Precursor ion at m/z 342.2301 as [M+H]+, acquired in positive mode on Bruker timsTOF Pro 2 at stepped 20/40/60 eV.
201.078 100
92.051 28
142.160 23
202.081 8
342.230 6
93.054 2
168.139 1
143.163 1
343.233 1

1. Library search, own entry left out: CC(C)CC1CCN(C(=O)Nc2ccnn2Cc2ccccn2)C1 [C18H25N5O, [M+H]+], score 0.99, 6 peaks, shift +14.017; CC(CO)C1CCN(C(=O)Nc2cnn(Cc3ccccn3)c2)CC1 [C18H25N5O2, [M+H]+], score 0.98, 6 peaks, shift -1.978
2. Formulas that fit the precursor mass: C11H29ClFN9 (+2.9 ppm), C19H27N5O (+3.7 ppm), C16H31N5OS (-6.2 ppm); 16 CHNOPSFCl formulas within 10 ppm
3. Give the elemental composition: C19H27N5O
4. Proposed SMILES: CC(C)C1CCCN(C(=O)Nc2ccnn2Cc2ccccn2)CC1
